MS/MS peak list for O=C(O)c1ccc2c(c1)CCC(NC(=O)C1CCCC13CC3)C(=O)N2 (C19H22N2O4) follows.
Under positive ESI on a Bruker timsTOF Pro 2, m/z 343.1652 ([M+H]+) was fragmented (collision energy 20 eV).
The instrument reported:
95.0861:32[C7H11+] 123.0814:8[C8H11O+] 176.0709:29[C10H10NO2+] 221.0924:100[C11H13N2O3+] 247.0715:22[C12H11N2O4+] 325.1543:6[C19H21N2O3+] 343.1658:19[C19H23N2O4+]
